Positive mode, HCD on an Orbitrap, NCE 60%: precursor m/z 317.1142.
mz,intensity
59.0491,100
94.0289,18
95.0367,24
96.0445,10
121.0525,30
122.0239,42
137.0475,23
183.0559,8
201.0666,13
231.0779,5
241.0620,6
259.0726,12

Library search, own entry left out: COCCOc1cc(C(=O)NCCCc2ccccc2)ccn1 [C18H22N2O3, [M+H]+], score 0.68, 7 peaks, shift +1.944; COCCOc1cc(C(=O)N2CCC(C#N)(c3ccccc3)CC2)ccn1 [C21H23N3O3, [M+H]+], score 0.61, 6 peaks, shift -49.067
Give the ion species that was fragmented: [M+H]+
What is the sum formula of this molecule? C16H16N2O5
Peak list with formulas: 122.0239 C6H4NO2+; 121.0525 C7H7NO+; 59.0491 C3H7O+
Any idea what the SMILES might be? COCCOc1cc(C(=O)Nc2ccc3c(c2)OCO3)ccn1
